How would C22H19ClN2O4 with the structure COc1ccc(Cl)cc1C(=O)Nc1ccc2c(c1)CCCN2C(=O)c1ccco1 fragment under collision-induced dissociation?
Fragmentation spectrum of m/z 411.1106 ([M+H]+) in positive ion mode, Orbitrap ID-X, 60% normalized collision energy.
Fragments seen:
95.0124	9	C5H3O2+
95.0488	2
113.0149	3	C6H6Cl+
125.9864	4	C6H3ClO+
129.0099	3	C6H6ClO+
139.0055	5
147.0914	6	C9H11N2+
169.0050	100	C8H6ClO2+
